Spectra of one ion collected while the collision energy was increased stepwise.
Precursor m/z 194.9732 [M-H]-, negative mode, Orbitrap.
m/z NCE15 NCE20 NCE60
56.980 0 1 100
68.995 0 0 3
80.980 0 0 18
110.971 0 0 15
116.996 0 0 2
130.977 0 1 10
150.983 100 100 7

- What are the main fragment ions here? 110.971 C5FS-; 80.980 C4HS-
- Proposed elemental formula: C6H3F3O2S
- Which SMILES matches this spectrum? O=C(O)c1ccc(C(F)(F)F)s1
- Putative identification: 5-(trifluoromethyl)thiophene-2-carboxylic acid
